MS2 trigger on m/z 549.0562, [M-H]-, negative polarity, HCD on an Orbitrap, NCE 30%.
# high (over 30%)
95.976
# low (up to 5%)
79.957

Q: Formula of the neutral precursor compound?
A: C21H23BrN6O5S
Q: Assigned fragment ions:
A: 95.976 H2NO3S-
Q: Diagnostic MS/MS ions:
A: 79.957 = SO3 radical anion
Q: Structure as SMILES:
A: NS(=O)(=O)OCC1CC(Nc2ncncc2C(=O)c2ccn(Cc3cccc(Br)c3)n2)CC1O
